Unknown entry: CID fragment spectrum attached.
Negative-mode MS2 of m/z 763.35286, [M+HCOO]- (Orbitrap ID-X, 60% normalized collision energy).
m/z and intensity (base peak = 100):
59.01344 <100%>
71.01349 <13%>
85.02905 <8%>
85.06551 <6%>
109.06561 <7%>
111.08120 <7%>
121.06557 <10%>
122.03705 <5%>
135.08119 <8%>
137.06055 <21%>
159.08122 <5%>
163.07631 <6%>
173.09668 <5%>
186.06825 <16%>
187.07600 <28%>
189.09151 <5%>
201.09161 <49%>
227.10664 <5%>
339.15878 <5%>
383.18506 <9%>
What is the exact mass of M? 718.3564
Formula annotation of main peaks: 201.09161 C13H13O2-; 187.07600 C12H11O2-; 186.06825 C12H10O2-; 137.06055 C8H9O2-; 59.01344 C2H3O2-
Label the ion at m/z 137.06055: C8H9O2-
What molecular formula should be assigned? C38H54O13
Double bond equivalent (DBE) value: 12
NP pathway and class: Terpenoids > Triterpenoids
Structure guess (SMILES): C12(C)CC(=O)C3(C)C4C=C(OC5OC(CO)C(O)C(O)C5O)C(=O)C(C)(C)C4=CCC3C1(C)CC(O)C2C(C)(O)C(=O)C=CC(C)(C)OC(C)=O
